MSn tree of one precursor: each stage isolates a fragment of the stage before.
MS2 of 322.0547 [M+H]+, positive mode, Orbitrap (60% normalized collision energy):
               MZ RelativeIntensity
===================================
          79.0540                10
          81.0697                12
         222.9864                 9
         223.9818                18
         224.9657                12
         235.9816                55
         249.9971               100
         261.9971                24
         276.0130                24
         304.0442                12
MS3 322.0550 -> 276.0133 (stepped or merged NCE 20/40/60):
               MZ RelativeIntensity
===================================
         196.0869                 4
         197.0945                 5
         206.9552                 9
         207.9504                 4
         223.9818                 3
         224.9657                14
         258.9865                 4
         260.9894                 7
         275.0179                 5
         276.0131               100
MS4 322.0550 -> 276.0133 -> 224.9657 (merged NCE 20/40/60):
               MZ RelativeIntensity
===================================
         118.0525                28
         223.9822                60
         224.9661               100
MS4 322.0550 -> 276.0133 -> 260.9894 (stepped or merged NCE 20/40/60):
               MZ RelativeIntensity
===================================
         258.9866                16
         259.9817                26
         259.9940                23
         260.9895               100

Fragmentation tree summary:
C14H17BrN3O+ -(C2H6O)-> C12H11BrN3+ -(CH3)-> C11H8BrN3+
Q: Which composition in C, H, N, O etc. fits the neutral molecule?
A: C14H16BrN3O
Q: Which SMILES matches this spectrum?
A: OCC1CCCN(c2ncc3cc(Br)ccc3n2)C1
Q: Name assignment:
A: [1-(6-bromoquinazolin-2-yl)piperidin-3-yl]methanol
